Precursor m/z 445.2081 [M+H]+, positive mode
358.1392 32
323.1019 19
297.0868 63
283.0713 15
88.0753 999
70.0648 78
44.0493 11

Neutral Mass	444.2009
Formula	C22H28N4O6
Precursor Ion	C22H29N4O6+
Fragments	358.1392 C18H20N3O5+, 297.0868 C16H13N2O4+, 88.0753 C4H10NO+, 70.0648 C4H8N+
Groups	ketone, phenol, alcohol, secondary amine, aniline nitrogen, benzene ring
Name	mitoxantrone
Smiles	c1cc(NCCNCCO)c2c(c1NCCNCCO)C(=O)c1c(O)ccc(O)c1C2=O
Instrument	Orbitrap ID-X
Collision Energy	NCE 30%
